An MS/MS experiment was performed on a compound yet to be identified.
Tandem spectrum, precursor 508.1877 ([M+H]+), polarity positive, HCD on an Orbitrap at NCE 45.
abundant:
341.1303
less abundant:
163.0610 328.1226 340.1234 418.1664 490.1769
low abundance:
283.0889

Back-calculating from [M+H]+, 508.1877 - 1.0073 yields a neutral mass of 507.1804 Da.
168 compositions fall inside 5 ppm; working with C23H25N9O3S (+0.6 ppm; RDBE 16).
Main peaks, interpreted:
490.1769 C23H24N9O2S+, loss of water (H2O)
340.1234 C17H18N5OS+, loss of C6H8N4O2
328.1226 C16H18N5OS+, loss of C7H8N4O2
163.0610 C7H7N4O+, loss of C16H19N5O2S
Possible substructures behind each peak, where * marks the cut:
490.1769 *NC(=O)c1cnc(N(C)Cc2cc3nc(-c4ccc(NC)nc4)nc(N4CCOCC4)c3s2)nc1
340.1234 *Cc1cc2nc(-c3ccc(NC)nc3)nc(N3CCOCC3)c2s1
328.1226 *c1cc2nc(-c3ccc(NC)nc3)nc(N3CCOCC3)c2s1
163.0610 *CN(C)c1ncc(C(=O)N*)cn1
The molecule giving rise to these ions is CNc1ccc(-c2nc(N3CCOCC3)c3sc(CN(C)c4ncc(C(=O)NO)cn4)cc3n2)cn1 (C23H25N9O3S).
